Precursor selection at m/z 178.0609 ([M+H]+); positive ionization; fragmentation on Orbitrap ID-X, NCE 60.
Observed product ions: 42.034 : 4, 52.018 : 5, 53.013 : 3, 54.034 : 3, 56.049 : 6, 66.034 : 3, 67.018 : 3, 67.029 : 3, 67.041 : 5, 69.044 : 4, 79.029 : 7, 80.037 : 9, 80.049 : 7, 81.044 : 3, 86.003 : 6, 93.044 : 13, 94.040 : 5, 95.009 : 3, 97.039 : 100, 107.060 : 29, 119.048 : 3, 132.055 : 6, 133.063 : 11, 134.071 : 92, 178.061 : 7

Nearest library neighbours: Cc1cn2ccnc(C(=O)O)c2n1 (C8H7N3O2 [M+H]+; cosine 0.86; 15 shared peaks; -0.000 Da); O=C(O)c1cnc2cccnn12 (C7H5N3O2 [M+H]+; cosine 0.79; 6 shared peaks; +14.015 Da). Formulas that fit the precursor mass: C8H7N3O2 (-1.1 ppm). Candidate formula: C8H7N3O2. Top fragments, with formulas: 134.071 C7H8N3+; 133.063 C7H7N3+; 132.055 C7H6N3+. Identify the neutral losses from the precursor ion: CO2 (carbon dioxide) to 134.071, CH2O2 (formic acid (or H2O + CO)) to 132.055. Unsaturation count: 7. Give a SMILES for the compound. Cc1nc2ncccn2c1C(=O)O.
